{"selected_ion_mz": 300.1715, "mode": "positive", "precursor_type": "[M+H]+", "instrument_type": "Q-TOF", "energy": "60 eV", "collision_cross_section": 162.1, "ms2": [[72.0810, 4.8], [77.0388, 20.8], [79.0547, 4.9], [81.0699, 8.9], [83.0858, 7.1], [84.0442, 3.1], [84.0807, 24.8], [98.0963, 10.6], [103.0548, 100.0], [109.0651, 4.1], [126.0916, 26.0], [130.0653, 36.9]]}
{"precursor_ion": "C17H22N3O2+", "fragments": "130.0653 C9H8N+, 126.0916 C7H12NO+, 103.0548 C8H7+, 98.0963 C6H12N+, 84.0807 C5H10N+, 83.0858 C6H11+, 81.0699 C6H9+, 77.0388 C6H5+", "formula": "C17H21N3O2", "smiles": "CC1(C)NC(=O)CCC1NC(=O)Cc1ccccc1CC#N", "name": "2-[2-(cyanomethyl)phenyl]-N-(2,2-dimethyl-6-oxopiperidin-3-yl)acetamide"}
